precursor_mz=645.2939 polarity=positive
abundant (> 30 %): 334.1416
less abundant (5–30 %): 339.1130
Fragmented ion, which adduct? [2M+Na]+. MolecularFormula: C19H21NO3. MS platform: Bruker timsTOF Pro 2. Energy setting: 20/40/60 eV combined. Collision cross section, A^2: 242.1.
